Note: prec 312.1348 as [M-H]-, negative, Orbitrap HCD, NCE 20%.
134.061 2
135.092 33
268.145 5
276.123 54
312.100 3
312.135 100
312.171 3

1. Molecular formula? C17H19N3O3
2. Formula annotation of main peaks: 268.145 C16H18N3O-; 135.092 C8H11N2-
3. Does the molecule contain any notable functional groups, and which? carboxylic acid; amide; benzene ring; imidazole
4. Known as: 4-[(2-{5H,6H,7H,8H-imidazo[1,2-a]pyridin-2-yl}acetamido)methyl]benzoic acid
5. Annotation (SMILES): O=C(Cc1cn2c(n1)CCCC2)NCc1ccc(C(=O)O)cc1
